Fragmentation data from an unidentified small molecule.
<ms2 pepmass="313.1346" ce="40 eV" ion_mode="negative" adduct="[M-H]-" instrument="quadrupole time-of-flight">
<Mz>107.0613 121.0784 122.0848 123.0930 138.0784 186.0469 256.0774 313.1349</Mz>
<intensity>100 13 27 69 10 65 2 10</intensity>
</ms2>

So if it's [M-H]-, the molecule itself is 313.1346 + 1.0073 = 314.1419 Da.
Mass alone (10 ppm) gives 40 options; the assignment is C13H22N4O3S, error +2.0 ppm, RDBE 5.
Subformula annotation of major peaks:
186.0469 C7H10N2O2S-, loss of C6H11N2O
123.0930 C7H11N2-, loss of C6H10N2O3S
122.0848 C7H10N2-, loss of C6H11N2O3S
121.0784 C7H9N2-, loss of C6H12N2O3S
107.0613 C6H7N2-, loss of C7H14N2O3S
Best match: CN(CC(=O)NC1CC1)S(=O)(=O)c1cn[nH]c1C(C)(C)C [C13H22N4O3S]
